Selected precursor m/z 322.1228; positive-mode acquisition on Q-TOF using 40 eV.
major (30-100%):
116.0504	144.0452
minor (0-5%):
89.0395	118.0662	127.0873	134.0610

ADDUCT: [M+H]+
CANDIDATE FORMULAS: C10H22F3N3OS2 (-0.4 ppm), C15H19N3O3S (+2.5 ppm), C11H19N3O8 (-5.3 ppm), C15H19F4NS (-5.9 ppm); 52 CHNOPSFCl formulas within 10 ppm
FORMULA: C15H19N3O3S
FRAGMENTS: 144.0452 C9H6NO+, 116.0504 C8H6N+
SMILES: CS(=O)(=O)N1CCCC1CNC(=O)c1cccc2cc[nH]c12
